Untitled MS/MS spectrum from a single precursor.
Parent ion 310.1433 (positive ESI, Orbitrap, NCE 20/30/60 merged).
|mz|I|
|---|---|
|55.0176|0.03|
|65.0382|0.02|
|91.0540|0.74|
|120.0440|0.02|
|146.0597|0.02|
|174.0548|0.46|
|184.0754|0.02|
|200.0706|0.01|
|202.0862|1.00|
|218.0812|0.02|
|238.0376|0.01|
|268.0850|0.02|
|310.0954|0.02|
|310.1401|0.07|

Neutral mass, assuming [M+H]+: 310.1433 - 1.0073 = 309.1360 Da.
For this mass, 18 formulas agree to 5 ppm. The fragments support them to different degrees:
C19H19NO3 -1.5 ppm, 99%
C13H20N5O2P +1.8 ppm, 98%
C12H19N7OS -3.7 ppm, 99%
Tie-break: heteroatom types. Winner C19H19NO3 (-1.5 ppm, RDBE 11); runner-up C12H19N7OS needs more element kinds.
So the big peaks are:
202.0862 C12H12NO2+, loss of C7H8O
174.0548 C10H8NO2+, loss of C9H12O
91.0540 C7H7+, loss of C12H13NO3; benzyl/tropylium
Fragment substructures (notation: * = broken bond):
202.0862 *CCCc1c(O)[nH]c2ccccc2c1=O
174.0548 *Cc1c(O)[nH]c2ccccc2c1=O
91.0540 *Cc1ccccc1
Our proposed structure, O=c1c(CCCOCc2ccccc2)c(O)[nH]c2ccccc12, matches the formula C19H19NO3.
